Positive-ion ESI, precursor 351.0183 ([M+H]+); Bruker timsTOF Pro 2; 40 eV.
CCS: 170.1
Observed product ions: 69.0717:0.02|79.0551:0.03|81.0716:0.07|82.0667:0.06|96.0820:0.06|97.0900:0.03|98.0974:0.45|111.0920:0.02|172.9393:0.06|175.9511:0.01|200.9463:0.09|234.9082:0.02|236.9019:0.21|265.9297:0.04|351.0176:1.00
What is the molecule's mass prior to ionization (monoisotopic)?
350.0100
Determine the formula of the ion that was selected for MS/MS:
C12H17BrFN2O2S+
Formula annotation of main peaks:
236.9019 C6H3BrFO2S+, 172.9393 C6H3BrF+, 98.0974 C6H12N+, 82.0667 C5H8N+, 81.0716 C6H9+
What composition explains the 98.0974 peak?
C6H12N+
Q: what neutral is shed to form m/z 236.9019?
C6H14N2
Formula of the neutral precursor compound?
C12H16BrFN2O2S
Rings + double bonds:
5
Detected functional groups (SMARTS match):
secondary amine, sulfonamide, benzene ring, piperidine, aryl fluoride, aryl bromide
Structure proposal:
O=S(=O)(NCC1CCCNC1)c1cc(Br)ccc1F
Assigned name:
5-bromo-2-fluoro-N-[(piperidin-3-yl)methyl]benzene-1-sulfonamide
